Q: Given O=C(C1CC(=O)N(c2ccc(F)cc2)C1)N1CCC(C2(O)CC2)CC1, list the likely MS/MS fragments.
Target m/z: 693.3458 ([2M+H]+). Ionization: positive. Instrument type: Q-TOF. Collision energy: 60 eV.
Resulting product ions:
strong (>30%): 124.0556 124.1125 196.1344 224.1285
medium (5-30%): 142.1230
